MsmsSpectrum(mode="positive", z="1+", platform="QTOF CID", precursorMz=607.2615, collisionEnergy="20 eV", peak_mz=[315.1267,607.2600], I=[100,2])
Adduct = [2M+Na]+
Formula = C14H20N4OS
Precursor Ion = C28H40N8NaO2S2+
